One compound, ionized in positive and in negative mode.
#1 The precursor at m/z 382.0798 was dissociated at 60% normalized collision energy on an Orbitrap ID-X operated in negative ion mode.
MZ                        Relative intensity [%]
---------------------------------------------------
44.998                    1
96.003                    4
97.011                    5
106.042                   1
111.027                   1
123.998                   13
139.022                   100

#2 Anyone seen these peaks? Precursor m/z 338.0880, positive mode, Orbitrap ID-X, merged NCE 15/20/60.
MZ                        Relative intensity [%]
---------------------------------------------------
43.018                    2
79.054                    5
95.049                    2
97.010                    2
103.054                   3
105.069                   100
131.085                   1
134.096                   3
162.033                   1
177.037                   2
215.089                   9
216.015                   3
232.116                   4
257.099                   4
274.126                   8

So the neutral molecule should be 337.0816 from 382.0798 as [M+HCOO]-, 337.0807 from 338.0880 as [M+H]+.
{"formula": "C16H19NO3S2", "fragments": "from the [M+H]+ precursor, 216.015 C8H10NO2S2+; 105.069 C8H9+; 103.054 C8H7+; 79.054 C6H7+", "smiles": "CC(=O)c1ccc(CCNS(=O)(=O)Cc2cccc(C)c2)s1"}
